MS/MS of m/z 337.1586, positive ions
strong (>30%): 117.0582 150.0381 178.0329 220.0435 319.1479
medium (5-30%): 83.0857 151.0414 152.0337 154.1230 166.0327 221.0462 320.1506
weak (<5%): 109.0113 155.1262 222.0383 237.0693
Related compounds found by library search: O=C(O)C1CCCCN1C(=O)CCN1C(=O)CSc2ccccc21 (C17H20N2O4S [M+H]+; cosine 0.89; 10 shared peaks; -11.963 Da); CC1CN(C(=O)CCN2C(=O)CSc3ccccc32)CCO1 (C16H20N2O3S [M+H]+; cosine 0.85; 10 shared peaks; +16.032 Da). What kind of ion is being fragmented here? [M+H]+. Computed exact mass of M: 336.1508. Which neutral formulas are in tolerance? C17H24N2O3S (+1.7 ppm), C14H22F2N2O5 (+4.9 ppm), C18H25O4P (+6.8 ppm), C19H22F2O3 (-7.1 ppm); 50 CHNOPSFCl formulas within 10 ppm. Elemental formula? C17H24N2O3S. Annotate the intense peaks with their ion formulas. 319.1479 C17H23N2O2S+; 220.0435 C11H10NO2S+; 178.0329 C9H8NOS+; 150.0381 C8H8NS+; 117.0582 C8H7N+. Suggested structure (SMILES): CC(C)C(C)(O)CNC(=O)CCN1C(=O)CSc2ccccc21. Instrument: Bruker timsTOF Pro 2. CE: 20/40/60 eV combined. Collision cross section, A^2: 180.8.
